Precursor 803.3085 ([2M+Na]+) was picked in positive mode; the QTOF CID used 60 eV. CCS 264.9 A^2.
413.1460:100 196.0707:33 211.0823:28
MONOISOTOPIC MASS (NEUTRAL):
390.1580
Based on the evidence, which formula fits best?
C23H22N2O4
